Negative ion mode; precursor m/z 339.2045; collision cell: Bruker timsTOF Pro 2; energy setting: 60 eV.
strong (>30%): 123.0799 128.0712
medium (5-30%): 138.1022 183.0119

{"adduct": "[M+HCOO]-", "candidate_formulas": "C8H26N10S (+0.1 ppm), C15H26N4O2 (+2.5 ppm), C8H23FN10O (+7.7 ppm), C12H30N4O2S (-9.0 ppm), C10H24F2N8 (-9.9 ppm); 10 CHNOPSFCl formulas within 10 ppm", "formula": "C15H26N4O2", "smiles": "CCC1(NC(=O)Nc2cn(C)nc2C(C)C)CCOCC1"}
